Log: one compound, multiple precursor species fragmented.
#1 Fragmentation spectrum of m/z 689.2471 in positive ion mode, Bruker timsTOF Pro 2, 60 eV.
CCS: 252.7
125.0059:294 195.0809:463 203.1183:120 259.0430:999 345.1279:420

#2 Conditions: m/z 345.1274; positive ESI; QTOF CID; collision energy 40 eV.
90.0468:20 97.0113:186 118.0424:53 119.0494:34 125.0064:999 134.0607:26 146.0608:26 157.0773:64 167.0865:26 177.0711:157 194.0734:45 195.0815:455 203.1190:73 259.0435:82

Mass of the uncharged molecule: 344.1199 from 689.2471 as [2M+H]+, 344.1201 from 345.1274 as [M+H]+.
Question: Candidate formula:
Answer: C18H20N2O3S
Question: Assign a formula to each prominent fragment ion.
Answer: from the [M+H]+ precursor, 259.0435 C14H11O3S+, 203.1190 C12H15N2O+, 157.0773 C10H9N2+, 125.0064 C6H5OS+, 97.0113 C5H5S+
Question: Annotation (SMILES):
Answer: C1CN(C(=O)c2ccccc2CS(=O)(=O)c2ccccc2)CC1N
